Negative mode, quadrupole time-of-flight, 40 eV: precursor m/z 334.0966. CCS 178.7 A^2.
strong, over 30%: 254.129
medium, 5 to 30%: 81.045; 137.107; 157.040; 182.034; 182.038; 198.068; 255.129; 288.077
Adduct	[M-H]-
Neutral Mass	335.1037
Formula	C16H18ClN3O3
Groups	carboxylic acid; amide; benzene ring; pyrazole; aryl chloride
Smiles	Cc1c(C(=O)Nc2ccc(Cl)c(C(=O)O)c2)cnn1C(C)(C)C
